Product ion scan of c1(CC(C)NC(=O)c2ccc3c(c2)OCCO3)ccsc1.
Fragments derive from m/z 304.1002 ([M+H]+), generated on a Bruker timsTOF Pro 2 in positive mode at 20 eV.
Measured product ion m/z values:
163.040 (100, C9H7O3+), 125.042 (8, C7H9S+), 180.066 (7, C9H10NO3+), 304.101 (5, C16H18NO3S+)
Ion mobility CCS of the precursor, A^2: 167.9
